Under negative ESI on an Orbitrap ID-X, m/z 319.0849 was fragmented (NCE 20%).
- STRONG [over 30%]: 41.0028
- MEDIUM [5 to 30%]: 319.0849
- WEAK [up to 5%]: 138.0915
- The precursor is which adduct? [M-H]-
- Mass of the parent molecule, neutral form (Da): 320.0928
- Formulas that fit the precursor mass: C14H19ClF2N2S (-1.2 ppm), C15H17N2O4P (-1.3 ppm), C10H18ClN6O2P (+1.4 ppm), C16H17ClN2O3 (-1.9 ppm); 37 CHNOPSFCl formulas within 5 ppm
- What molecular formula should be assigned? C16H17ClN2O3
- Fragment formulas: 41.0028 C2HO-
- Deduced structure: c1c(Cl)cccc1-c1cc(C(=O)NC2(C)CCOCC2)on1
